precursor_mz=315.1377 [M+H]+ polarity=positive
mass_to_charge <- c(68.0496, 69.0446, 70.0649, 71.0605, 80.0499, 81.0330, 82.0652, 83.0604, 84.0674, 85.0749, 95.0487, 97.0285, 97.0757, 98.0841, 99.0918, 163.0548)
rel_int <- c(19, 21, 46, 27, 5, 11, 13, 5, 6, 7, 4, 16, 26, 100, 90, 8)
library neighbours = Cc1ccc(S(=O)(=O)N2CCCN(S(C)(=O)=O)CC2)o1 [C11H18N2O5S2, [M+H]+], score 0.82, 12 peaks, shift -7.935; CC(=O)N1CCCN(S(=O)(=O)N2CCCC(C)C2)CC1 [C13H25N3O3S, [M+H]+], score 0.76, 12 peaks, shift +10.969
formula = C14H22N2O4S
groups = amide, sulfonamide, furan
name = 2-methyl-1-{4-[(5-methylfuran-2-yl)sulfonyl]-1,4-diazepan-1-yl}propan-1-one
smiles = Cc1ccc(S(=O)(=O)N2CCCN(C(=O)C(C)C)CC2)o1
instrument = Bruker timsTOF Pro 2
collision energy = 60 eV
ccs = 167.8
